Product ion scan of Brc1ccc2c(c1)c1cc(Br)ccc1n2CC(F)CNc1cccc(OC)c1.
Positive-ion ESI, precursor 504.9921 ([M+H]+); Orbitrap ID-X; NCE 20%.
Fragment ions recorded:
|mass/charge|abundance|Ion|
|:---|:---|:---|
|136.075|0.35|C8H10NO+|
|161.083|0.22|C10H11NO+|
|162.091|0.79|C10H12NO+|
|167.072|0.11||
|182.097|0.68|C10H13FNO+|
|225.095|0.11||
|244.983|0.93|C12H8BrN+|
|257.991|0.09|C13H9BrN+|
|284.007|1.00|C15H11BrN+|
|303.005|0.21|C15H11BrFN+|
|335.903|0.12||
|426.074|0.44|C22H20BrFN2O+|
|504.992|0.55|C22H20Br2FN2O+|
